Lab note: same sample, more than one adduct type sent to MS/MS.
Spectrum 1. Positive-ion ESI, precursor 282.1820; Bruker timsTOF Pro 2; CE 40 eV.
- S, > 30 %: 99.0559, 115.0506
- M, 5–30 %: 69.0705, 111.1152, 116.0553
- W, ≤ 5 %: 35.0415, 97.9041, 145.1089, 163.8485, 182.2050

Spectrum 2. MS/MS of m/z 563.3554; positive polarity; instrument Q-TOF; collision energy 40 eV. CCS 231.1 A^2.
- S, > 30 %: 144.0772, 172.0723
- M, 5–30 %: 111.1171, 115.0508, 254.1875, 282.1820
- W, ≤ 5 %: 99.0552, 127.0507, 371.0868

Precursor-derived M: 281.1747 from 282.1820 as [M+H]+; 281.1741 from 563.3554 as [2M+H]+.
formula	C14H23N3O3
fragments	from the [2M+H]+ precursor, 282.1820 C14H24N3O3+; 254.1875 C13H24N3O2+; 172.0723 C6H10N3O3+; 144.0772 C5H10N3O2+; 115.0508 C4H7N2O2+
smiles	CC1CCCC(NC(=O)C(=O)N2CCNC(=O)C2)CC1
